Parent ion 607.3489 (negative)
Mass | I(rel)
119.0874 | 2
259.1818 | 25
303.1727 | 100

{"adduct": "[2M-H]-", "formula": "C17H24N2O3", "fragments": "303.1727 C17H23N2O3-; 259.1818 C16H23N2O-", "smiles": "CC(C)c1ccc(C(=O)N2CCCN(CC(=O)O)CC2)cc1", "instrument": "Bruker timsTOF Pro 2", "collision_energy": "stepped 20/40/60 eV", "ccs": "247.1"}
